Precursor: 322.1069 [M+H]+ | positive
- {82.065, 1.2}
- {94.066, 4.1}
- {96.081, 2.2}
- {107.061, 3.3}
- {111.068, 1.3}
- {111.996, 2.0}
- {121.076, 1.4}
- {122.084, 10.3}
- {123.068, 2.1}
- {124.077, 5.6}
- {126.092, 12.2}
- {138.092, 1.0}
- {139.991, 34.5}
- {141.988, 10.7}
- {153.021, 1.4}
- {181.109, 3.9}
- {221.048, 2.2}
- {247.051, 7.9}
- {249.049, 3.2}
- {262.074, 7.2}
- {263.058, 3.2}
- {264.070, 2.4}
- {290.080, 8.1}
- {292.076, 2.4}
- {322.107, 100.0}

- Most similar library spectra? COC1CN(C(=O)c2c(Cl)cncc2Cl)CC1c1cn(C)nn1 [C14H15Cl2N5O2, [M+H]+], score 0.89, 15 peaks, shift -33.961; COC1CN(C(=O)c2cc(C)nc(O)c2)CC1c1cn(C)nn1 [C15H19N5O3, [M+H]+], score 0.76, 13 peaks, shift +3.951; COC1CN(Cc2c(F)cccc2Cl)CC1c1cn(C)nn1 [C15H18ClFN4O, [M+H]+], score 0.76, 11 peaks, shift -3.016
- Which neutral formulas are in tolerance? C14H16ClN5O2 (+1.2 ppm), C11H16FN3O7 (+7.5 ppm), C15H19N3OS2 (+8.3 ppm), C14H21ClFNO2S (+9.6 ppm), C20H13F2NO (+9.7 ppm); 62 CHNOPSFCl formulas within 10 ppm
- State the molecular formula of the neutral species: C14H16ClN5O2
- Substructures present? amide; methoxy; pyridine; pyrrolidine; aryl chloride
- Write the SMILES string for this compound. COC1CN(C(=O)c2cncc(Cl)c2)CC1c1cn(C)nn1
- MS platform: Bruker timsTOF Pro 2
- Which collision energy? 20 eV
- Collision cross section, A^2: 174.6
